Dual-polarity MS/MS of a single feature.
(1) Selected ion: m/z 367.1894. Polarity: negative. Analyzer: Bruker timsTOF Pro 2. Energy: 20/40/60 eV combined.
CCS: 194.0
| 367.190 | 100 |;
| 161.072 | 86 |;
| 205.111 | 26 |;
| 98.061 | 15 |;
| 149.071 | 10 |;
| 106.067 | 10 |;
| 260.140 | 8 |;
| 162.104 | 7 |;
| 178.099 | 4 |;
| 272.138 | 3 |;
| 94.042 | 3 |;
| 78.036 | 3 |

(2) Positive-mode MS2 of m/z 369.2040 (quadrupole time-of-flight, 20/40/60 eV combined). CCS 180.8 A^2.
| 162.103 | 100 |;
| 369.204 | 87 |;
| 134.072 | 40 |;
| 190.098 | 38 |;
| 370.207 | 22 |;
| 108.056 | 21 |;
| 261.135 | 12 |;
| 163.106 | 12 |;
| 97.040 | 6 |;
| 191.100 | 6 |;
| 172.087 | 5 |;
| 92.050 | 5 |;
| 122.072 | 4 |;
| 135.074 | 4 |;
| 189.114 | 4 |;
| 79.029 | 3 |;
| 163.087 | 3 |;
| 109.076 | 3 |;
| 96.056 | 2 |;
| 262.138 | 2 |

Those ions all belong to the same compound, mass 368.1967 from 367.1894 as [M-H]-, 368.1967 from 369.2040 as [M+H]+.
FORMULA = C19H24N6O2
FRAGMENTS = from the [M+H]+ precursor, 261.135 C13H17N4O2+; 190.098 C10H12N3O+; 162.103 C9H12N3+; 134.072 C7H8N3+; 108.056 C5H6N3+
SMILES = O=C(CCNC(=O)C1CCCN(c2ncccn2)C1)NCc1cccnc1
